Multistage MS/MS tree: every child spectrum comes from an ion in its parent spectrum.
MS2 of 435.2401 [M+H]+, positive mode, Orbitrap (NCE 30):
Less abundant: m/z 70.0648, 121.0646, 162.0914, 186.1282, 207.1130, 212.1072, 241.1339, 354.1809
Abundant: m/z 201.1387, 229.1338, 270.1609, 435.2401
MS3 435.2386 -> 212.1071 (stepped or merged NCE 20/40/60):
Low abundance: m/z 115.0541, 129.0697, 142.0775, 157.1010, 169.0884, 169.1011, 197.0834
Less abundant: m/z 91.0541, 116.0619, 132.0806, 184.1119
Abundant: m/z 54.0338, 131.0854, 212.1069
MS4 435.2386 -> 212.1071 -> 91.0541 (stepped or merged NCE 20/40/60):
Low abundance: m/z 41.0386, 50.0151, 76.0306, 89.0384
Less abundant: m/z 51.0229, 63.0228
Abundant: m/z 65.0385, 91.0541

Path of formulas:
C25H31N4O3+ -(C11H17N3O2)-> C14H14NO+ -(C7H7NO)-> C7H7+
formula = C25H30N4O3
class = Organic acids and derivatives > Carboxylic acids and derivatives
smiles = COc1cccc(CNC(=O)CN2CCC3(CC2)N=C(c2ccc(C)c(C)c2)C(=O)N3)c1
